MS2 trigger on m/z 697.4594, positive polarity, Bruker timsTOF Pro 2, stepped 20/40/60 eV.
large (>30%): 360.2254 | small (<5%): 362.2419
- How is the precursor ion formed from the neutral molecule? [2M+Na]+
- Determine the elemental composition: C18H31N3O3
- Fragment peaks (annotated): 360.2254 C18H31N3NaO3+
